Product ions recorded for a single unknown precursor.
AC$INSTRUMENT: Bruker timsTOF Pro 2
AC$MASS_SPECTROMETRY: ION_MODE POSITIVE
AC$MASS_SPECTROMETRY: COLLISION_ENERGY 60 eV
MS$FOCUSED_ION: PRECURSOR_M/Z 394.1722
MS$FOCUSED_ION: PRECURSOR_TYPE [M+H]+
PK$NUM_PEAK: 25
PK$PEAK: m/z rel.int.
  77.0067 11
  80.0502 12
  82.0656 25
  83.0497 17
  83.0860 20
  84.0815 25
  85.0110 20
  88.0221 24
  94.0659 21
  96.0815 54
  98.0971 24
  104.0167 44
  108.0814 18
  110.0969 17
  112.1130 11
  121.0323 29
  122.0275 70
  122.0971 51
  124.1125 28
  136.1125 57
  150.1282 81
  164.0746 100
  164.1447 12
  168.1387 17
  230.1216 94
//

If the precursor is [M+H]+, then M = 394.1722 - 1.0073 = 393.1649 Da.
Mass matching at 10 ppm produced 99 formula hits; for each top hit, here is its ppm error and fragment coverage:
C16H29FN3O3PS -0.5 ppm, 100%
C15H25F2N5O3S +0.8 ppm, 100%
C17H29ClFN3O2S -1.0 ppm, 100%
C17H31NO5S2 +1.4 ppm, 100%
C19H28N3O2PS +2.4 ppm, 100%
Tie-break: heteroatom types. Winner C17H31NO5S2 (+1.4 ppm, RDBE 3); runner-up C15H25F2N5O3S needs more element kinds.
Going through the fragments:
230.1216 C11H20NO2S+, loss of C6H12O3S
164.0746 C6H14NO2S+, loss of C11H18O3S
150.1282 C10H16N+, loss of C7H16O5S2
136.1125 C9H14N+, loss of C8H18O5S2
122.0971 C8H12N+, loss of C9H20O5S2
122.0275 C3H8NO2S+, loss of C14H24O3S
121.0323 C4H9O2S+, loss of C13H23NO3S
104.0167 C3H6NOS+, loss of C14H26O4S
96.0815 C6H10N+, loss of C11H22O5S2
Substructure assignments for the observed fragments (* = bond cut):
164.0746 *N1CCC(C)S(=O)(=O)CC1
Annotation: CC(C)C(C(=O)N1CCC(C)S(=O)(=O)CC1)S(=O)(=O)C1CCCCC1, C17H31NO5S2
